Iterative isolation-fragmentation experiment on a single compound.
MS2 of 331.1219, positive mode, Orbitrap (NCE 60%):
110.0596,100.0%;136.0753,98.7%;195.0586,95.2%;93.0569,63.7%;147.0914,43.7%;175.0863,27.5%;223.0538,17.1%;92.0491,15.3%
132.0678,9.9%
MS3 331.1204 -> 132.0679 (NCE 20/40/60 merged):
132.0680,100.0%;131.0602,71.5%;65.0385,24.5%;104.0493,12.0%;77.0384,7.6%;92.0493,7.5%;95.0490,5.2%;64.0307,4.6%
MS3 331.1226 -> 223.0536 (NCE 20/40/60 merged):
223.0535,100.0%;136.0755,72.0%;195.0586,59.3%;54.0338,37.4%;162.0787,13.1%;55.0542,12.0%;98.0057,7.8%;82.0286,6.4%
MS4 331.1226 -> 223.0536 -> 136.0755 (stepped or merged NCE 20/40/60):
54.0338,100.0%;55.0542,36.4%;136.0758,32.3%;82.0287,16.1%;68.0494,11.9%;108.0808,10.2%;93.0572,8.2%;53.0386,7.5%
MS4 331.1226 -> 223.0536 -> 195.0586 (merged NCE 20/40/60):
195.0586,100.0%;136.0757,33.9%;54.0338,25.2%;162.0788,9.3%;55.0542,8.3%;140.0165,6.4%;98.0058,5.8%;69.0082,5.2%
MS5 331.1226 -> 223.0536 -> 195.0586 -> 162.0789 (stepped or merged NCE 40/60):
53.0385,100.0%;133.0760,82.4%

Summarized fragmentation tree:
C16H19N4O2S+ -(C8H11N2O2S)-> C8H8N2+
C16H19N4O2S+ -(C6H8N2)-> C10H11N2O2S+ -(CO)-> C9H11N2OS+ -(HS)-> C9H10N2O+
- The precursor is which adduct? [M+H]+
- Formula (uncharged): C16H18N4O2S
- Translate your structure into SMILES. Cc1nc2n(c(=O)c1C)C(CC(=O)NCc1ccccn1)CS2
